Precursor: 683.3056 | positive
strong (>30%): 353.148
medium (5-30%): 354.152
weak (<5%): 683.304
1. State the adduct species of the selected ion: [2M+Na]+
2. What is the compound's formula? C18H22N2O4
3. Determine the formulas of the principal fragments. 353.148 C18H22N2NaO4+
4. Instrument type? Bruker timsTOF Pro 2
5. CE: 20 eV
6. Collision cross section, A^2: 264.2
